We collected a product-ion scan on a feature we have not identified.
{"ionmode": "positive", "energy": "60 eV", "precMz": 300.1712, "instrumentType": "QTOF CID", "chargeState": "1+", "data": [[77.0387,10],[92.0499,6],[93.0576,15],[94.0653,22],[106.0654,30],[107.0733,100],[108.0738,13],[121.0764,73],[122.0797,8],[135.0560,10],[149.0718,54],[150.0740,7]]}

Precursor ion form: [M+H]+. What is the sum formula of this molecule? C17H21N3O2. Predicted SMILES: Cc1ccc(CNC(=O)NCC(C)Oc2ccccc2)cn1. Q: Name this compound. 3-[(6-methylpyridin-3-yl)methyl]-1-(2-phenoxypropyl)urea.
